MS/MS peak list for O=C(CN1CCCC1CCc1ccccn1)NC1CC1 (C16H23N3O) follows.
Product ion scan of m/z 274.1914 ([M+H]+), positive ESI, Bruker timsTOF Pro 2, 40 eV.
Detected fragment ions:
mz,intensity,formula
93.058,273,C6H7N+
96.082,313,C6H10N+
110.097,230,C7H12N+
117.059,169,C8H7N+
118.066,264,C8H8N+
120.081,169,C8H10N+
130.066,163,C9H8N+
131.074,184,C9H9N+
132.081,188,C9H10N+
146.097,195,C10H12N+
160.113,737,C11H14N+
189.140,999,C12H17N2+
Collision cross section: 164.3
